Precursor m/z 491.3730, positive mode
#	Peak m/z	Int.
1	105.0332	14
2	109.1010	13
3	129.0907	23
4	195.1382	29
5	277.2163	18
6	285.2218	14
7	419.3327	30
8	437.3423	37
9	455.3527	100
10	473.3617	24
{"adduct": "[M+H-H2O]+", "neutral_mass": "508.3764", "formula": "C30H52O6", "fragments": "473.3617 C30H49O4+; 455.3527 C30H47O3+; 437.3423 C30H45O2+; 195.1382 C12H19O2+; 129.0907 C7H13O2+", "class": "Prenol lipids / Triterpenoids", "smiles": "CC(C)(O)C(O)CCC(CO)C1CCC2(C)C3=C(CC(O)C12C)C1(C)CC(O)C(O)C(C)(C)C1CC3", "name": "Fasciculol C", "reported_from": "Hypholoma fasciculare, Hypholoma lateritium", "instrument": "Orbitrap ID-X", "collision_energy": "NCE 20"}
